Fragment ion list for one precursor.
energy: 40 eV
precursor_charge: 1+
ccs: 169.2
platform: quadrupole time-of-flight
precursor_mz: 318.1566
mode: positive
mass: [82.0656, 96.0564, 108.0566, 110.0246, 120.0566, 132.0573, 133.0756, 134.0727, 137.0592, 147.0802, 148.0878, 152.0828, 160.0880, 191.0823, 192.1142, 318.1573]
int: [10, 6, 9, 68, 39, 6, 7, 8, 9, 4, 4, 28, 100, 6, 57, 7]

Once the [M+H]+ adduct is accounted for, M = 318.1566 - 1.0073 = 317.1493 Da.
Accurate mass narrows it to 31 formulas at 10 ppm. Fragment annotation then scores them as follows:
C15H19N5O3 +1.7 ppm, 100%
C12H20FN5O4 -1.9 ppm, 100%
C13H24N3O4P -3.5 ppm, 98%
C10H20ClN9O +4.4 ppm, 100%
C9H20N9O2P +4.9 ppm, 100%
Rather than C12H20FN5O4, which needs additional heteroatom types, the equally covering C15H19N5O3 is selected (+1.7 ppm, RDBE 9).
How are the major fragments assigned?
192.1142 C10H14N3O+, loss of C5H6N2O2
160.0880 C9H10N3+, loss of C6H10N2O3
152.0828 C7H10N3O+, loss of C8H10N2O2
134.0727 C7H8N3+, loss of C8H12N2O3
133.0756 C8H9N2+, loss of C7H11N3O3
120.0566 C6H6N3+, loss of C9H14N2O3
110.0246 C5H4NO2+, loss of C10H16N4O
108.0566 C5H6N3+, loss of C10H14N2O3
82.0656 C5H8N+, loss of C10H12N4O3
Candidate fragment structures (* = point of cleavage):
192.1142 *CC1CC(OC)CN1c1ccncn1
160.0880 *CC1CC(*)CN1c1ccncn1
152.0828 *C(CN(*)c1ccncn1)OC
110.0246 *C(=O)c1ncoc1C
It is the C15H19N5O3 compound drawn as COC1CC(CNC(=O)c2ncoc2C)N(c2ccncn2)C1.
